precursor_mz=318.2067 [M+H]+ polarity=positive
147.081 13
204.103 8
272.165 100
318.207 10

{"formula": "C19H27NO3", "precursor_ion": "C19H28NO3+", "fragments": "272.165 C17H22NO2+, 204.103 C12H14NO2+, 147.081 C10H11O+", "groups": "amide, benzene ring, piperidine", "smiles": "c12cc(C)c(C)cc1C(C(=O)N1CCC(C)(OCC)CC1)CO2", "instrument": "Bruker timsTOF Pro 2", "collision_energy": "20 eV", "ccs": "180.3"}
